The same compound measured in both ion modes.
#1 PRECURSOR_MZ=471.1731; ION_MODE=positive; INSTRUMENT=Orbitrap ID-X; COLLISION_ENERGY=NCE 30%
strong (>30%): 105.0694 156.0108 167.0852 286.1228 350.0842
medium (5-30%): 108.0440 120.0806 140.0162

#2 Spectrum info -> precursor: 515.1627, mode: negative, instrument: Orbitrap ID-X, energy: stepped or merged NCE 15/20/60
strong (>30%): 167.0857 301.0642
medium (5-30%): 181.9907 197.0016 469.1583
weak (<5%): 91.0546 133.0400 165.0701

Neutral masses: 470.1658 from 471.1731 as [M+H]+, 470.1645 from 515.1627 as [M+HCOO]-.
Anyone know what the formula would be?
C28H26N2O3S
Which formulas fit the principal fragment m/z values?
from the [M+HCOO]- precursor, 469.1583 C28H25N2O3S-, 301.0642 C15H13N2O3S-, 197.0016 C7H5N2O3S-, 181.9907 C7H4NO3S-, 91.0546 C7H7-
Annotation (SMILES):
O=C(Nc1ccc(S(=O)(=O)NCCc2ccccc2)cc1)C(c1ccccc1)c1ccccc1
